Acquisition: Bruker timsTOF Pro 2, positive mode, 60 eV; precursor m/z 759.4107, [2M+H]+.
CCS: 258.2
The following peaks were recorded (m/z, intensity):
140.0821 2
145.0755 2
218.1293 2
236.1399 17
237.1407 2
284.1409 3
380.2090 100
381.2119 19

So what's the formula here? C21H25N5O2. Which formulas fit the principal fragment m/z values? 380.2090 C21H26N5O2+, 284.1409 C16H18N3O2+, 236.1399 C12H18N3O2+. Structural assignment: c1ncc(CC(=O)NC2CC(Cn3ccnc3-c3ccccc3)CC2O)n1C.
